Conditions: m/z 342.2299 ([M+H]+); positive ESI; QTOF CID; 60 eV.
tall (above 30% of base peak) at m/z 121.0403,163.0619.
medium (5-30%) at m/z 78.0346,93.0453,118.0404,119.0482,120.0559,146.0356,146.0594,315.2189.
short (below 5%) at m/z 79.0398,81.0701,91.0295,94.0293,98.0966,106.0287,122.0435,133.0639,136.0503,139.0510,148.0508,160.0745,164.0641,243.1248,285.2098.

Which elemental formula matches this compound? C19H27N5O
SMILES: n1(-c2cc(C(=O)NC3CCC(C(C)(C)CC)CC3)ccn2)cncn1
